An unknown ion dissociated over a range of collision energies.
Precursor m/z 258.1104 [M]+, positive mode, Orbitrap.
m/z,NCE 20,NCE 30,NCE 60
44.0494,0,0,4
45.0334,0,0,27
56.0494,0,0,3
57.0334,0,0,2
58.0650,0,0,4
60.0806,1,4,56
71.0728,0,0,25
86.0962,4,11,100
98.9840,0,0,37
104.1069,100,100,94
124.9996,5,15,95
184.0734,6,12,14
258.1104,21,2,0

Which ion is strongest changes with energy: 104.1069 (C5H14NO+) at the low end, 86.0962 (C5H12N+) at the high end.
FRAGMENTS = 184.0734 C5H15NO4P+; 124.9996 C2H6O4P+; 104.1069 C5H14NO+; 98.9840 H4O4P+; 86.0962 C5H12N+; 71.0728 C4H9N+; 60.0806 C3H10N+; 45.0334 C2H5O+
FORMULA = C8H21NO6P+
NP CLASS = Fatty acids; Glycerophospholipids
SMILES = C[N+](C)(C)CCOP(=O)(O)OCC(O)CO
NAME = Choline Alfoscerate
REPORTED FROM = Homo sapiens, Caenorhabditis elegans
